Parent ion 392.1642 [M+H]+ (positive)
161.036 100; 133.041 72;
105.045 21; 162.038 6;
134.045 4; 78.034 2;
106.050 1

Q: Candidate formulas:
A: C19H25N3O4S (+0.9 ppm), C14H28F3N3O2S2 (-1.5 ppm), C10H30N7O3PS2 (-5.1 ppm), C18H24F3NO5 (-9.5 ppm); 105 CHNOPSFCl formulas within 10 ppm
Q: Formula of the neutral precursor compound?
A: C19H25N3O4S
Q: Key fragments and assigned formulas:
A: 161.036 C8H5N2O2+; 133.041 C7H5N2O+; 105.045 C6H5N2+
Q: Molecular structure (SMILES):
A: CC1CN(C(=O)c2ccc3c(c2)[nH]c(=O)n3C2CCCC2)CCS(=O)(=O)C1
Q: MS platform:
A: Bruker timsTOF Pro 2
Q: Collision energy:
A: 60 eV
Q: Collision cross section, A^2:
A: 199.6
